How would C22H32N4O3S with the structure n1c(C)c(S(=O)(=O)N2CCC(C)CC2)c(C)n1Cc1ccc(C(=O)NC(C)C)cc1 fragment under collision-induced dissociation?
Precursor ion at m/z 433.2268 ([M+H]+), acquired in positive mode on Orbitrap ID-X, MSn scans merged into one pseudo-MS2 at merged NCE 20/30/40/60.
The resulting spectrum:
58.065 8
90.046 6
91.054 58
98.096 7
105.070 7
106.065 19
116.049 6
119.049 4
133.101 4
134.060 7
148.112 21
158.096 4
176.107 100
212.118 16
352.132 9
433.227 55
